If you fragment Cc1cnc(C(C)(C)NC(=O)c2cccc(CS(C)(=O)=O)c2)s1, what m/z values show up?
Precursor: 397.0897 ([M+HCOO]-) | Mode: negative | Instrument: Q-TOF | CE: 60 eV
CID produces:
64.021 37
98.005 19 C7N-
98.008 100 C4H4NS-
147.065 10
272.100 30
CCS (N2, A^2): 194.1
